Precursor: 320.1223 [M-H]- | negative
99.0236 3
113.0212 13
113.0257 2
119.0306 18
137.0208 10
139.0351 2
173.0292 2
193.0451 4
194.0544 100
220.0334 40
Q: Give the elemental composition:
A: C16H17F2N3O2
Q: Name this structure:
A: N-[3-(2,3-difluorophenyl)-1H-pyrazol-5-yl]-5,5-dimethyloxolane-2-carboxamide
Q: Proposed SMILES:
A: CC1(C)CCC(C(=O)Nc2cc(-c3cccc(F)c3F)n[nH]2)O1
Q: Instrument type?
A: Bruker timsTOF Pro 2
Q: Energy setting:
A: 60 eV
Q: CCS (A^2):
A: 178.2
